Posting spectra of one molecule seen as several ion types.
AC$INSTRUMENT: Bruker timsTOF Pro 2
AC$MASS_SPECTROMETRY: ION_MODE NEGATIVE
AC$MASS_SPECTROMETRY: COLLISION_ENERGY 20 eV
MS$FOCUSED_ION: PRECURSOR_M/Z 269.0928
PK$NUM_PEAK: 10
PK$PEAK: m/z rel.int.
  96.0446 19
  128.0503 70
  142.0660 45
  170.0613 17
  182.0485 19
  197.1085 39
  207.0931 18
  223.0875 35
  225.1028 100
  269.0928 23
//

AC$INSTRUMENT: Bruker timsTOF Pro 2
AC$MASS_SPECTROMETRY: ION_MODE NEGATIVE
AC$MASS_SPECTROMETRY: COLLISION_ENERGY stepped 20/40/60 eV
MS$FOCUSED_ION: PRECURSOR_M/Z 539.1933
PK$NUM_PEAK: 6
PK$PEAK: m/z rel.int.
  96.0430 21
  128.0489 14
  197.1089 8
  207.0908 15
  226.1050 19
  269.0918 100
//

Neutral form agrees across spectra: 270.1001 from 269.0928 as [M-H]-; 270.1003 from 539.1933 as [2M-H]-.
{"formula": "C15H14N2O3", "fragments": "from the [2M-H]- precursor, 269.0918 C15H13N2O3-; 207.0908 C14H11N2-; 197.1089 C13H13N2-; 128.0489 C9H6N-", "smiles": "c1cc2ncccc2cc1C(=O)N(CC=C)CC(=O)O"}
